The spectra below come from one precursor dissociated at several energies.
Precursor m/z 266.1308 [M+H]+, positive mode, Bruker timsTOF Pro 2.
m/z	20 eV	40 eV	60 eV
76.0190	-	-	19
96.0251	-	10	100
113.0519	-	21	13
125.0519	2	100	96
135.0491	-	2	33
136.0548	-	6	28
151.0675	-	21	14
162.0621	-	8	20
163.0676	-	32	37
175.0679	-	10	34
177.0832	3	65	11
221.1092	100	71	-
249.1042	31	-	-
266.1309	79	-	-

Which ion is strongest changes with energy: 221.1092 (C12H14FN2O+) at the low end, 96.0251 (C5H3FN+) at the high end.
- For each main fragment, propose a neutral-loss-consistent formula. 249.1042 C13H14FN2O2+, 221.1092 C12H14FN2O+, 177.0832 C10H10FN2+, 175.0679 C10H8FN2+, 163.0676 C9H8FN2+, 151.0675 C8H8FN2+, 136.0548 C8H7FN+, 135.0491 C8H6FN+
- What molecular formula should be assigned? C13H16FN3O2
- Molecular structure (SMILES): NC(=O)C12CCOCC1CN(c1ncccc1F)C2
